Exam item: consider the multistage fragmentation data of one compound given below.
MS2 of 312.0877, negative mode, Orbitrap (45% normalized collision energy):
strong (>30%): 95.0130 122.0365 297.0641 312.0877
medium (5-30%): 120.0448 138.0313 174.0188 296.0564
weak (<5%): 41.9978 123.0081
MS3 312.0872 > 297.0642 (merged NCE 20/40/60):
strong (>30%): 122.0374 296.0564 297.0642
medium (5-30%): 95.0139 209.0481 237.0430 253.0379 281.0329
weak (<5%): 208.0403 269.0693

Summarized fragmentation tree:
C17H14NO5- -(CH3)-> C16H11NO5-
ADDUCT: [M-H]-
FORMULA: C17H15NO5
CLASS: Organoheterocyclic compounds > Isocoumarans
SMILES: COc1cc(OC)cc(C(=O)Nc2ccc3c(c2)COC3=O)c1
